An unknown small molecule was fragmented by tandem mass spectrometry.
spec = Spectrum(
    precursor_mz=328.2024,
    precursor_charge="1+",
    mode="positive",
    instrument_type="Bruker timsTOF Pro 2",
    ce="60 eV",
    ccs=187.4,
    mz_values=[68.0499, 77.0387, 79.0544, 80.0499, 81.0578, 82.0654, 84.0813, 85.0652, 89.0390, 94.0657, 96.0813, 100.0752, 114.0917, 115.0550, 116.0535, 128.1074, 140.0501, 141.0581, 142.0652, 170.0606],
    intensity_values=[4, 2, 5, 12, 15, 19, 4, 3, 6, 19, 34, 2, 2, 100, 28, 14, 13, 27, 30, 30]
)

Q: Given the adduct [M+H]+, what is the neutral mass? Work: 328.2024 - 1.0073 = 327.1951 Da.
Mass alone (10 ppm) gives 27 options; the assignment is C19H25N3O2, error +1.4 ppm, RDBE 9.
Main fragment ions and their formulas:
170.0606 C11H8NO+, loss of C8H18N2O
142.0652 C10H8N+, loss of C9H18N2O2
141.0581 C10H7N+, loss of C9H19N2O2
115.0550 C9H7+, loss of C10H19N3O2
96.0813 C6H10N+, loss of C13H16N2O2
Substructures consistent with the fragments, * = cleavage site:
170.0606 *C(=O)c1ccc(C2(C#N)CC2)cc1
142.0652 *c1ccc(C2(C#N)CC2)cc1
141.0581 *c1ccc(C2(C#N)CC2)cc1
115.0550 *c1ccc(C2(*)CC2)cc1
All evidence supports C19H25N3O2 with the connectivity COC1CC(CN(C)C(=O)c2ccc(C3(C#N)CC3)cc2)N(C)C1.
